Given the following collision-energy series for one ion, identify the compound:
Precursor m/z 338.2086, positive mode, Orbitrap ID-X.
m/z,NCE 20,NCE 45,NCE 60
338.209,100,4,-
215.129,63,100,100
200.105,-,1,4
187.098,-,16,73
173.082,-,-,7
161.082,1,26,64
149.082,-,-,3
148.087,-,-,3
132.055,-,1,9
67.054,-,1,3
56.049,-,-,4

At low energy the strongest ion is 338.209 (C18H24N7+), but at high energy 215.129 (C12H15N4+) outgrows it.
Name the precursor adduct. [M+H]+. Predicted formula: C18H23N7. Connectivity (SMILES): Cc1cnc(N(C)C2CCCN(c3ncnc4c3ccn4C)C2)nc1.
